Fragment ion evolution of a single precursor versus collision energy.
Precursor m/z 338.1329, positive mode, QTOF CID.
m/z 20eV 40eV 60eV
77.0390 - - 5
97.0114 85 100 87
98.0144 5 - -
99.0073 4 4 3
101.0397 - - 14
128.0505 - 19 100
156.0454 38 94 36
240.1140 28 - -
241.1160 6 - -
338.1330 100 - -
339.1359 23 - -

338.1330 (C19H20N3OS+) rules the low-energy spectrum, and 128.0505 (C9H6N+) rules the high-energy one.
Precursor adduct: [M+H]+
What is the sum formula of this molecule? C19H19N3OS
Proposed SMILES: O=C(c1cccc2cccnc12)N1CCN(Cc2cccs2)CC1
